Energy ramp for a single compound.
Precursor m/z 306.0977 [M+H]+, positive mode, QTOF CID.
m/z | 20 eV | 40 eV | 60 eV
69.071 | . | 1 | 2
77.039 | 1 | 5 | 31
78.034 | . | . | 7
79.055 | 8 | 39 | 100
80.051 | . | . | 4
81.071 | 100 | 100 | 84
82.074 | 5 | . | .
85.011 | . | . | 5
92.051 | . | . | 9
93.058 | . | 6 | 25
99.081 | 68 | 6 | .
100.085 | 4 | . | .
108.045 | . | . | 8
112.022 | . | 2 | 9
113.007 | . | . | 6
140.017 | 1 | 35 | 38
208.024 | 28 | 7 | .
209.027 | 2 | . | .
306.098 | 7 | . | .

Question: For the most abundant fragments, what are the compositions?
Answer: 208.024 C7H8F2NO2S+; 99.081 C6H11O+; 81.071 C6H9+
Question: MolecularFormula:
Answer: C13H17F2NO3S
Question: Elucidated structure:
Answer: C1CC(Nc2ccccc2S(=O)(=O)C(F)F)CCCO1
